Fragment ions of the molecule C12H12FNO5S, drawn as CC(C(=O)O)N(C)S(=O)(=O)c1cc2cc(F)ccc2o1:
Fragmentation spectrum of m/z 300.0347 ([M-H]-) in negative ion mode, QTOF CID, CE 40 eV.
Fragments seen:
high (> 30 %): [135.0248 [C8H4FO-] 149.0281]
mid (5–30 %): [115.0189 [C8H3O-] 151.0198]
low (≤ 5 %): [164.0515 228.0136 [C9H7FNO3S-]]
